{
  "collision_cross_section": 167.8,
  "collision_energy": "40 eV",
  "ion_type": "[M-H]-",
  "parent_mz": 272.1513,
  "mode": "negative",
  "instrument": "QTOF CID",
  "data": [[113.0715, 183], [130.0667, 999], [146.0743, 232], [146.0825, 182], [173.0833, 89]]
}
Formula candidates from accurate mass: C14H19N5O (-1.4 ppm), C6H21ClFN9 (-2.5 ppm), C13H23NO5 (+3.5 ppm), C11H20FN5O2 (-5.6 ppm); 10 CHNOPSFCl formulas within 10 ppm
Neutral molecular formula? C14H19N5O
Precursor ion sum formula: C14H18N5O-
Rings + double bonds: 8
Which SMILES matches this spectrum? Cc1ccc(Cc2nnn(CC(=O)NC(C)C)n2)cc1
